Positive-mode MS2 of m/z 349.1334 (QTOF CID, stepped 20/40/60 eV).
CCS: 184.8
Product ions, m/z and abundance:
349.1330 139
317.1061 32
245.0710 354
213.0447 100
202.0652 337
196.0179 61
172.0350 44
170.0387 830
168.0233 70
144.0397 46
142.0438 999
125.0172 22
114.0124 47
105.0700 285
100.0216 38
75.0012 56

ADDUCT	[M+H]+
FORMULA	C16H20N4O3S
PRECURSOR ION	C16H21N4O3S+
SMILES	COC(=O)CCCc1nnc(NC(=O)NC(C)c2ccccc2)s1
